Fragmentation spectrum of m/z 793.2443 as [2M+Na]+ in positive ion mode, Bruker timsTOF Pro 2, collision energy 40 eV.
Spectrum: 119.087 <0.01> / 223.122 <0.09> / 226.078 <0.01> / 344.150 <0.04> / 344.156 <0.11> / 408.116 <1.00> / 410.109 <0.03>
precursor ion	C40H40F2N6NaO4S2+
formula	C20H20FN3O2S
rdbe	12
groups	sulfone; benzene ring; aryl fluoride
smiles	Cc1ccc(C)c(CS(=O)(=O)c2nnc(-c3ccccc3F)n2C2CC2)c1
